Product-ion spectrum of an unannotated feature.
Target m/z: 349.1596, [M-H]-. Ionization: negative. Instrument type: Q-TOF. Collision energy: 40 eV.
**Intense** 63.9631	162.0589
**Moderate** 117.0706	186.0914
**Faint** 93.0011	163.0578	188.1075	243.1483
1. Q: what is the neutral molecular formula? C18H26N2O3S
2. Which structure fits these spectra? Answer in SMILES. CC(NC(=O)N1CC(C)S(=O)(=O)C(C)C1)c1cccc(C2CC2)c1
